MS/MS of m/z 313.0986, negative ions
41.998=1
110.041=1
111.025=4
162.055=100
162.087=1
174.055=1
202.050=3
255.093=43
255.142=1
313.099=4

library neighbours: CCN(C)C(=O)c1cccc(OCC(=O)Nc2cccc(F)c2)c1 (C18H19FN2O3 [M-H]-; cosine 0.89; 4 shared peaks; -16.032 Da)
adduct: [M-H]-
candidate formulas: C20H14N2O2 (+1.1 ppm), C12H24ClFN2S2 (+1.7 ppm), C10H12F2N8O2 (+2.4 ppm), C17H15FN2O3 (-2.5 ppm); 28 CHNOPSFCl formulas within 5 ppm
formula: C17H15FN2O3
smiles: C(=O)(COc1cccc2c1CCNC2=O)Nc1ccc(F)cc1
instrument: Orbitrap ID-X
collision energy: NCE 30%
